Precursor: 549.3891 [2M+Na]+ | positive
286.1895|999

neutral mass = 263.1998
formula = C15H25N3O
instrument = Bruker timsTOF Pro 2
collision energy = 40 eV
ccs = 239.6
